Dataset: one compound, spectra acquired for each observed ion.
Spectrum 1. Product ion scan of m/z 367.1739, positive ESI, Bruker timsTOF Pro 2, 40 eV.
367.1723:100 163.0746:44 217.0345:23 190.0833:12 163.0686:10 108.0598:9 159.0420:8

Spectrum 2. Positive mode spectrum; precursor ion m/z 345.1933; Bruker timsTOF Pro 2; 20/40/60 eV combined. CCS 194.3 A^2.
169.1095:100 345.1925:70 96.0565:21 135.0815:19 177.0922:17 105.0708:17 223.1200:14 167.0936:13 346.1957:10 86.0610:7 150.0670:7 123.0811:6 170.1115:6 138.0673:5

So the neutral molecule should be 344.1847 from 367.1739 as [M+Na]+; 344.1860 from 345.1933 as [M+H]+.
Formula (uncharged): C18H24N4O3
Note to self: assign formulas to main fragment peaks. from the [M+Na]+ precursor, 163.0746 C10H11O2+
Enter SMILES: Cc1cc(C)cc(OCCC(=O)Nc2cnn(CC(=O)N(C)C)c2)c1
